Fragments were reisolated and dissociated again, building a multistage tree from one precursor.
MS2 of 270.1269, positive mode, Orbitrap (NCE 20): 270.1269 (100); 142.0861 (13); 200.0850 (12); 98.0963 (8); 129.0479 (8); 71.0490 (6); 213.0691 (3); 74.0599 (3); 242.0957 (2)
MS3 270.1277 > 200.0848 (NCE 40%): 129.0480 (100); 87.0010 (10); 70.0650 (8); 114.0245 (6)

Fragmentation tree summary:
C12H20N3O2S+ -(C4H6O)-> C8H14N3OS+
Q: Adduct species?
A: [M+H]+
Q: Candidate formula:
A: C12H19N3O2S
Q: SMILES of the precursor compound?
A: O1CCC(N(CC)C(=O)c2nnc(C(C)C)s2)C1
